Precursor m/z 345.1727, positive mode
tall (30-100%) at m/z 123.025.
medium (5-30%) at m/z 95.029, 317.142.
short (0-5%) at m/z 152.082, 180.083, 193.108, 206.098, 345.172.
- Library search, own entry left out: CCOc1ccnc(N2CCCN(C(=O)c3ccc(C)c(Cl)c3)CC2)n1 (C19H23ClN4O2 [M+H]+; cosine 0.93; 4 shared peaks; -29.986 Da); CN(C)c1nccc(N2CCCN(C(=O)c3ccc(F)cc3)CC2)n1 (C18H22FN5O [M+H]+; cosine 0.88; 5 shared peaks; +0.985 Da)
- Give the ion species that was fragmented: [M+H]+
- Candidate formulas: C17H28O5S (-0.9 ppm), C18H21FN4O2 (+1.7 ppm), C19H30Cl2O (-5.7 ppm), C13H27F2N2O4P (-6.5 ppm), C16H29N2O2PS (-9.6 ppm); 54 CHNOPSFCl formulas within 10 ppm
- Give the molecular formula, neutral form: C18H21FN4O2
- Structure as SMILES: CCOc1cc(N2CCCN(C(=O)c3cccc(F)c3)CC2)ncn1
- Compound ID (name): 1-(6-ethoxypyrimidin-4-yl)-4-(3-fluorobenzoyl)-1,4-diazepane
- Instrument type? Bruker timsTOF Pro 2
- Energy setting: 40 eV
- CCS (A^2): 176.2
